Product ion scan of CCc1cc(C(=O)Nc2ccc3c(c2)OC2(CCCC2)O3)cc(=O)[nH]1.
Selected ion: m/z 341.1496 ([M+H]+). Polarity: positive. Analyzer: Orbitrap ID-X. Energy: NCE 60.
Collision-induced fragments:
79.0540=100 122.0599=80[C7H8NO+] 150.0549=72[C8H8NO2+] 67.0540=46[C5H7+] 94.0649=45[C6H8N+]
123.0677=36[C7H9NO+] 95.0488=18 155.0574=15 229.0971=15[C13H13N2O2+] 162.0547=12[C9H8NO2+]
211.0868=11[C13H11N2O+] 56.0493=11 110.0472=11[C5H6N2O+] 257.0918=10[C14H13N2O3+] 53.0384=9[C4H5+]
104.0490=8[C7H6N+]
